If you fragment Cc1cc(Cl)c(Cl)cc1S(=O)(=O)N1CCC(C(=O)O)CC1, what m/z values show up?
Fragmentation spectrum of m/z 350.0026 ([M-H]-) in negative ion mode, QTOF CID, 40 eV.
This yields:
306.014 29 C12H14Cl2NO2S-
237.951 59 C7H6Cl2NO2S-
222.939 100 C7H5Cl2O2S-
204.927 8 C7H3Cl2OS-
174.971 4
173.991 3
173.987 8
158.977 71 C7H5Cl2-
148.044 5 C5H10NO2S-
64.971 5 HO2S-
63.963 4 O2S-
